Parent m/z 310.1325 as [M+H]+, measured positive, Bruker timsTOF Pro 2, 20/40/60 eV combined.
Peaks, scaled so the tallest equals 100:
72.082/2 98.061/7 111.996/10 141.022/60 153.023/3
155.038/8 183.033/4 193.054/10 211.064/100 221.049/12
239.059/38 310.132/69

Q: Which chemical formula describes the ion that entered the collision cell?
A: C15H21ClN3O2+
Q: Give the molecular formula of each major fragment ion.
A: 239.059 C11H12ClN2O2+, 211.064 C10H12ClN2O+, 141.022 C6H6ClN2+
Q: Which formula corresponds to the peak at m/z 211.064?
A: C10H12ClN2O+
Q: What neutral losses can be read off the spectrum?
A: C4H9N (pyrrolidine) to 239.059
Q: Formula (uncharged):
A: C15H20ClN3O2
Q: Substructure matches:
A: amide; alcohol; aniline nitrogen; pyridine; piperidine; pyrrolidine; aryl chloride
Q: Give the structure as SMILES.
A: Clc1ccc(N2CCCC(O)(C(=O)N3CCCC3)C2)nc1
